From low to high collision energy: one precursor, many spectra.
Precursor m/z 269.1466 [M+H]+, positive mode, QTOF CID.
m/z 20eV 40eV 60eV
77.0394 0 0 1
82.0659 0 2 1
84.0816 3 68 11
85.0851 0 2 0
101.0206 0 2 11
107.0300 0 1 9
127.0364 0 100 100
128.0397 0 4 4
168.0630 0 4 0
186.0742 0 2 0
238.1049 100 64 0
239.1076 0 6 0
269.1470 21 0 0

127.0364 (C7H5F2+) becomes the base peak at high energy, while 238.1049 (C13H14F2NO+) holds that role at low energy.
1. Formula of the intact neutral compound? C14H18F2N2O
2. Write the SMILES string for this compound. CNCC1CCCN1C(=O)Cc1cc(F)ccc1F
3. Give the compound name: 2-(2,5-difluorophenyl)-1-{2-[(methylamino)methyl]pyrrolidin-1-yl}ethan-1-one
